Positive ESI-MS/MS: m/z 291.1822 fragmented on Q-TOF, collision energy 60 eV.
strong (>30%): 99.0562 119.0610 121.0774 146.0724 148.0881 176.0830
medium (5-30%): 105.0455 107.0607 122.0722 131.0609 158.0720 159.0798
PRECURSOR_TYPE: [M+H]+
Neutral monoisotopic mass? 290.1743
Ion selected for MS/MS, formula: C15H23N4O2+
Assign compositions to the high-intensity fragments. 176.0830 C9H10N3O+, 148.0881 C8H10N3+, 119.0610 C7H7N2+
Assignment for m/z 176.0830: C9H10N3O+
Loss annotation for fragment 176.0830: C6H13NO
Neutral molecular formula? C15H22N4O2
Anyone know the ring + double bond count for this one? 7
Present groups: amide; lactam; aniline nitrogen; pyridine; piperazine
2D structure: CN(C(=O)c1cc(N2CCNC(=O)C2)ccn1)C(C)(C)C
